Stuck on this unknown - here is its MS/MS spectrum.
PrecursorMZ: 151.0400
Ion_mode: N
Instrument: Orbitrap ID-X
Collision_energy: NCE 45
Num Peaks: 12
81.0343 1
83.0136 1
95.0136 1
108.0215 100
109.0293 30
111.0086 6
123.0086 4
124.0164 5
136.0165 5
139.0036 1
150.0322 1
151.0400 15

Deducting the [M-H]- adduct from the precursor gives 151.0400 + 1.0073 = 152.0473 Da.
Entry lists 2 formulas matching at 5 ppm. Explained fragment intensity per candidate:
C8H8O3 -0.4 ppm, 99%
C6H10F2S +1.0 ppm, 12%
m/z 108.0215 -> C6H4O2- (from C8H8O3); no match within C6H10F2S.
Preferred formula C8H8O3 -- -0.4 ppm, RDBE 5, strongest fragment support.
Product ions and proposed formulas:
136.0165 C7H4O3-, loss of a methyl radical (CH3)
109.0293 C6H5O2-, loss of C2H2O
108.0215 C6H4O2-, loss of C2H3O
Substructures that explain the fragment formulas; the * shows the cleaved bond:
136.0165 *C(=O)c1ccc(O)c(O)c1
109.0293 *c1ccc(O)c(O)c1
108.0215 *c1ccc(O)c(O)c1
Answer: 3',4'-Dihydroxyacetophenone; C8H8O3; CC(=O)c1ccc(O)c(O)c1
Remember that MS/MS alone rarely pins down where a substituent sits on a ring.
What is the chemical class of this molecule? Organic oxygen compounds > Organooxygen compounds > Carbonyl compounds
